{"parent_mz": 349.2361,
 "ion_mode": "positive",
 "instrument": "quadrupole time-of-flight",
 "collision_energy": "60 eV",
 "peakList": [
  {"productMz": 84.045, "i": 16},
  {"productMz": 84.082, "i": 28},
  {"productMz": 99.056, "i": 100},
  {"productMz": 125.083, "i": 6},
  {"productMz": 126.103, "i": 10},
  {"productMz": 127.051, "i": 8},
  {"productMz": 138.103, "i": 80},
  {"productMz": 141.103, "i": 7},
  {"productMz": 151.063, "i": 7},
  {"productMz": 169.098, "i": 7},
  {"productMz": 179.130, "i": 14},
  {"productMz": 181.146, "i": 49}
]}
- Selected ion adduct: [M+H]+
- Determine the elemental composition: C17H28N6O2
- Unsaturation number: 7
- Can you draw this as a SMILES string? CC(C)N1CCC(NC(=O)N2CCn3c(nnc3C(C)(C)C)C2)C1=O
- Compound: 3-tert-butyl-N-[2-oxo-1-(propan-2-yl)pyrrolidin-3-yl]-5H,6H,7H,8H-[1,2,4]triazolo[4,3-a]pyrazine-7-carboxamide
